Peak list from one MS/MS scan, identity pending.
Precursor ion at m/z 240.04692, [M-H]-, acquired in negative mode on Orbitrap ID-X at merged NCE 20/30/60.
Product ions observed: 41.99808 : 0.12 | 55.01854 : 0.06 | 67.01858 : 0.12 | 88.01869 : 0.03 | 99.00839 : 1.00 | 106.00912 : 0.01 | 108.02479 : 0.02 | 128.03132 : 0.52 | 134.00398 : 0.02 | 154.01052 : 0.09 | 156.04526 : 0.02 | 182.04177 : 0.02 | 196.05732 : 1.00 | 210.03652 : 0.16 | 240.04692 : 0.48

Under [M-H]-, neutral M equals 240.04692 + 1.0073 = 241.0542 Da.
Candidates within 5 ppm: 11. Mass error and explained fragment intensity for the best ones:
C8H16ClNO3S +1.1 ppm, 42%
C7H16NO4PS +1.8 ppm, 42%
C9H11F4NS -2.6 ppm, 49%
C11H9F2NO3 -3.5 ppm, 100%
Second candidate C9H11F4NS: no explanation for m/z 196.05732. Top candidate C11H9F2NO3: C10H8F2NO-.
Top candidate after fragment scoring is C11H9F2NO3 at -3.5 ppm with RDBE 7.
Given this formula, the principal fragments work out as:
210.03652 C10H6F2NO2-, loss of formaldehyde (CH2O)
196.05732 C10H8F2NO-, loss of carbon dioxide (CO2)
154.01052 C7H2F2NO-, loss of C4H6O2
128.03132 C6H4F2N-, loss of C5H4O3
99.00839 C4H3O3-, loss of C7H5F2N
67.01858 C4H3O-, loss of C7H5F2NO2
55.01854 C3H3O-, loss of C8H5F2NO2
41.99808 CNO-, loss of C10H8F2O2; cyanate
Annotation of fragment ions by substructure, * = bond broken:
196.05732 *C1CC(=O)N(c2ccc(F)c(F)c2)C1
154.01052 *C(=O)N(*)c1ccc(F)c(F)c1
128.03132 *N(*)c1ccc(F)c(F)c1
99.00839 *C(=O)CC(*)C(=O)O
This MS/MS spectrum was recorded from O=C(O)C1CC(=O)N(c2ccc(F)c(F)c2)C1, which has the formula C11H9F2NO3.
